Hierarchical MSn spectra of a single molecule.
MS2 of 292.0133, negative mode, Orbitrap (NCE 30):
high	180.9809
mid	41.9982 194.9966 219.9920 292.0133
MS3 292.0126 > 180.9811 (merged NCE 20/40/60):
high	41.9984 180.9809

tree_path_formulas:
C12H7ClN3O4- -(C5H5NO2)-> C7H2ClN2O2-
Question: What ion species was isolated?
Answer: [M-H]-
Question: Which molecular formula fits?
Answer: C12H8ClN3O4
Question: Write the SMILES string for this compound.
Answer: O=C1CCC(N2C(=O)c3ccnc(Cl)c3C2=O)C(=O)N1
